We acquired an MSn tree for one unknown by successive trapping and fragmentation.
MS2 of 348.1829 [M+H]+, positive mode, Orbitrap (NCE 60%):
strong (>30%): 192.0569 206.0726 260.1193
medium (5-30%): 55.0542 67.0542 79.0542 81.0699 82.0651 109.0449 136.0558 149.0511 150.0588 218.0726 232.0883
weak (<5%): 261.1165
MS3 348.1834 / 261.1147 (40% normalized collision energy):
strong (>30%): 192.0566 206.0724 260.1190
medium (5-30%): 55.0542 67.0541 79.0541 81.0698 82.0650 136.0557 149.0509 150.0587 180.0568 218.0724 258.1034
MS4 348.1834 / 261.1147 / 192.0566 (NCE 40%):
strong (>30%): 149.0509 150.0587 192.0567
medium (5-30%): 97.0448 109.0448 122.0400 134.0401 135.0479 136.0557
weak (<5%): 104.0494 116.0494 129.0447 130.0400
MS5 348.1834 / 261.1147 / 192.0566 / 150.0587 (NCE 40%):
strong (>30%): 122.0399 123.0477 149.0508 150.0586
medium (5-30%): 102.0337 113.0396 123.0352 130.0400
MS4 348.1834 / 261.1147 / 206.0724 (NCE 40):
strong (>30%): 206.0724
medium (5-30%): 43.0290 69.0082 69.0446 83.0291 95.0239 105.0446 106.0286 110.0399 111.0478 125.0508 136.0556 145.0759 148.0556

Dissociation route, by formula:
C17H23FN5O2+, minus C4H9NO gives C13H14FN4O+, minus C4H7N gives C9H7FN3O+, minus CNO gives C8H7FN2+
C17H23FN5O2+, minus C4H9NO gives C13H14FN4O+, minus C3H5N gives C10H9FN3O+
1. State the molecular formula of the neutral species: C17H22FN5O2
2. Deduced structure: c1(F)ccccc1-n1c(CC2CCN(C(=O)NCC)CC2)n[nH]c1=O
